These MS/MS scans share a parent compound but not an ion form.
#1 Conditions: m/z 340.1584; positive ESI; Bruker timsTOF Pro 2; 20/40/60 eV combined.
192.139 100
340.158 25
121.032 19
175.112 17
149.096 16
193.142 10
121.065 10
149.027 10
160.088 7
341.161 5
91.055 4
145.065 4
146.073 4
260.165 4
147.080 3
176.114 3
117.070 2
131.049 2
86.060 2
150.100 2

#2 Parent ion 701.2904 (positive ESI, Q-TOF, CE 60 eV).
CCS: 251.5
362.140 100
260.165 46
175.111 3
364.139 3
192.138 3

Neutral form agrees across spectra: 339.1511 from 340.1584 as [M+H]+, 339.1506 from 701.2904 as [2M+Na]+.
formula	C17H25NO4S
fragments	from the [2M+Na]+ precursor, 362.140 C17H25NNaO4S+, 260.165 C16H22NO2+, 175.111 C12H15O+
smiles	COc1ccc2c(c1)CC(C)N(C(=O)CCCS(C)(=O)=O)C2C
